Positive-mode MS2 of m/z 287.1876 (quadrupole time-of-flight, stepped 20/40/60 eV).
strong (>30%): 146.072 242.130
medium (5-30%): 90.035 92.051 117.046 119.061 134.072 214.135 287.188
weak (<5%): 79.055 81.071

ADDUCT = [M+H]+
PRECURSOR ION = C16H23N4O+
FRAGMENTS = 242.130 C14H16N3O+; 214.135 C13H16N3+; 146.072 C8H8N3+; 134.072 C7H8N3+; 119.061 C7H7N2+; 117.046 C7H5N2+; 92.051 C6H6N+; 90.035 C6H4N+
NEUTRAL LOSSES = C2H7N (dimethylamine or ethylamine) to 242.130
FORMULA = C16H22N4O
RDBE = 8
SMILES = Cc1ccc(C#N)c(NCC2(C(=O)N(C)C)CCCC2)n1
NAME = 1-{[(3-cyano-6-methylpyridin-2-yl)amino]methyl}-N,N-dimethylcyclopentane-1-carboxamide
